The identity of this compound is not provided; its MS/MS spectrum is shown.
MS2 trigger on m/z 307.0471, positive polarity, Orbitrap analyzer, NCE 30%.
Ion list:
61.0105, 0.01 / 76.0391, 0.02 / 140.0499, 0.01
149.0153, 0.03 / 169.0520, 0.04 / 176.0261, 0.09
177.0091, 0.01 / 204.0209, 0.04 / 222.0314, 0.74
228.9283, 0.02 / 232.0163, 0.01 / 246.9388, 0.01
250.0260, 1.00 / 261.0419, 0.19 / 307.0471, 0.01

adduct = [M+H]+
neutral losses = CH2O2 (formic acid (or H2O + CO)) to 261.0419
formula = C14H11ClN2O4
name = Vadadustat
smiles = O=C(O)CNC(=O)c1ncc(-c2cccc(Cl)c2)cc1O
